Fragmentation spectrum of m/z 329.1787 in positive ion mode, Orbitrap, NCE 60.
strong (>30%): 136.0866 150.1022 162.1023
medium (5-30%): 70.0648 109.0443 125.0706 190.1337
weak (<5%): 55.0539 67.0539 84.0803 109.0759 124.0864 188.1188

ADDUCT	[M+H]+
NEUTRAL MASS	328.1722
PRECURSOR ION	C18H25N4S+
FRAGMENTS	190.1337 C11H16N3+, 162.1023 C9H12N3+, 150.1022 C8H12N3+, 136.0866 C7H10N3+, 70.0648 C4H8N+
DIAGNOSTIC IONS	84.0803 = tetrahydropyridinium (piperidine type)
FORMULA	C18H24N4S
RDBE	9
GROUPS	tertiary amine, aniline nitrogen, piperidine, thiophene, pyrimidine
SMILES	Cc1cc(C)nc(N2CCC(N3CCc4sccc4C3)CC2)n1
